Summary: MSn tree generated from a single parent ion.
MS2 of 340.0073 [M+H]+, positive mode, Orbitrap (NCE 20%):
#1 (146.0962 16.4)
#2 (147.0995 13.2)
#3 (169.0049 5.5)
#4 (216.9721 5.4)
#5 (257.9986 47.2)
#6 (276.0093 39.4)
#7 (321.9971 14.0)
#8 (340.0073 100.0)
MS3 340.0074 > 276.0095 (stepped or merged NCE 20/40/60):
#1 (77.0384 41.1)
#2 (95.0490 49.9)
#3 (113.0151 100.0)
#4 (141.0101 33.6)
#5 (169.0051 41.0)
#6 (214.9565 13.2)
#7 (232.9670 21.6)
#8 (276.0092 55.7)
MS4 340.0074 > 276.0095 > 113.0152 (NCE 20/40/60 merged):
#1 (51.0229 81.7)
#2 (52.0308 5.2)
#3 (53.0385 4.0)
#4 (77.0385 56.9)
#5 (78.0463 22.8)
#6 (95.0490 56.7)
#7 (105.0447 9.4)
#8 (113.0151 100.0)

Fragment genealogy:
C11H15ClNO5S2+ -(CH4OS)-> C10H11ClNO4S+ -(C4H5NO4S)-> C6H6Cl+
{"formula": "C11H14ClNO5S2", "smiles": "Cc1c(C(=O)O)cc(Cl)cc1S(=O)(=O)NCC[S+](C)[O-]"}
